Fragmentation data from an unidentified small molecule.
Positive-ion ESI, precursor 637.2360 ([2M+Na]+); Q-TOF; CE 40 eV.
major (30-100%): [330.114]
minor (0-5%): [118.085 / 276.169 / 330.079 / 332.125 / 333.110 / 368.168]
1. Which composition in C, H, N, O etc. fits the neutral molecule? C16H21NO3S
2. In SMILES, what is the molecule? O=C(NCC1CCOC1c1ccccc1)C1(O)CCSC1
